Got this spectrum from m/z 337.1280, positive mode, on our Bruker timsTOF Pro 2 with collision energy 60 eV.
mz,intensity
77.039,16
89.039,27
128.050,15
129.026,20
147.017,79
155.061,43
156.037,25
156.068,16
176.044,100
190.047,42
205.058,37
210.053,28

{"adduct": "[M+H]+", "formula": "C16H15F3N4O", "smiles": "O=C(NC1CC1)c1cccc(CNc2nccc(C(F)(F)F)n2)c1"}
